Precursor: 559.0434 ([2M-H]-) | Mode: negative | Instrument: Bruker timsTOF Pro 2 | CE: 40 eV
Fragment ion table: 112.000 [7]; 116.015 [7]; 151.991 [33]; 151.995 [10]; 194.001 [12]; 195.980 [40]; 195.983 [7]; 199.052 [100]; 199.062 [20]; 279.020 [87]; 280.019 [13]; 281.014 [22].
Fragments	195.980 C8H3ClNO3-, 151.991 C7H3ClNO-, 116.015 C7H2NO-
Formula	C12H9ClN2O4
Rdbe	9
Smiles	Cc1cc(C(=O)Nc2ccc(Cl)c(C(=O)O)c2)on1
